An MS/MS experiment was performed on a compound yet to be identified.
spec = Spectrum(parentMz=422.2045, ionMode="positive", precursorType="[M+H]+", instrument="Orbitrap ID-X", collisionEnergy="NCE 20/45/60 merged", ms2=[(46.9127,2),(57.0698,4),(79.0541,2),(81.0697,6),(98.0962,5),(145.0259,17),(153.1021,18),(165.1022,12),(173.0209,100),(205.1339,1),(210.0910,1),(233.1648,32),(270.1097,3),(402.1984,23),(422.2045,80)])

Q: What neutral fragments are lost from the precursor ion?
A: FH (hydrogen fluoride) to 402.1984
Q: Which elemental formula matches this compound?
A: C22H26F3N3O2
Q: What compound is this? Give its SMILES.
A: CC(C)(C)c1ccc(=O)n(CC2CCN(C(=O)c3ccccc3C(F)(F)F)CC2)n1
